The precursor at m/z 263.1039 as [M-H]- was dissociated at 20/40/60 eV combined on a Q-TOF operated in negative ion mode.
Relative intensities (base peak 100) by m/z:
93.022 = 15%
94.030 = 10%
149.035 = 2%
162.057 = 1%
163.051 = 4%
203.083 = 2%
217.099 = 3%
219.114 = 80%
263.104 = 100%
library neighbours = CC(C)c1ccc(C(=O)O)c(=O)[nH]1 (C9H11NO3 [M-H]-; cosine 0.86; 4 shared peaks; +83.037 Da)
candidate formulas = C13H16N2O4 (+0.6 ppm), C13H22ClFS (-1.1 ppm), C11H18F2N2OS (+1.5 ppm), C12H19F2O2P (+8.0 ppm); 18 CHNOPSFCl formulas within 10 ppm
formula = C13H16N2O4
fragments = 219.114 C12H15N2O2-, 94.030 C5H4NO-, 93.022 C5H3NO-
neutral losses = CO2 (carbon dioxide) to 219.114
smiles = CC1CC(C(=O)O)CCN1C(=O)c1cncc(O)c1
name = rac-(2R,4R)-1-(5-hydroxypyridine-3-carbonyl)-2-methylpiperidine-4-carboxylic acid
